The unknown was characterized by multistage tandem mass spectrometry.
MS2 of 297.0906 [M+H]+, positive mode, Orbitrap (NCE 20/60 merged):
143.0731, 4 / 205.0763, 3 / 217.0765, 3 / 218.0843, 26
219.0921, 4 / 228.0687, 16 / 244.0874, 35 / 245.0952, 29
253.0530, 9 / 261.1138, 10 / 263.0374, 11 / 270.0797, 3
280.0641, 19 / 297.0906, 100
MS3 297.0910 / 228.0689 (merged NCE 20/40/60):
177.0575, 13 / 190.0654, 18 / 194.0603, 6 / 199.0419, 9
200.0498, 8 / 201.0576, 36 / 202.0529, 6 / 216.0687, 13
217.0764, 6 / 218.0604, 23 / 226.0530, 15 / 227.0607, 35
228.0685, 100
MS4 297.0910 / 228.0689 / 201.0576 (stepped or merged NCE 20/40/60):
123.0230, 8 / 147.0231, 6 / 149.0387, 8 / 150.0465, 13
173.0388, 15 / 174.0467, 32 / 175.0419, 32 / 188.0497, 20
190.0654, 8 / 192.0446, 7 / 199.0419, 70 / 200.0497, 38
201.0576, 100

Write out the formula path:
C16H14ClN4+, minus ClH6N2 gives C16H8N2+, minus CHN gives C15H7N+
FORMULA: C16H13ClN4
SMILES: Nc1ccc(-c2cnc(N)c(-c3ccc(Cl)cc3)c2)cn1
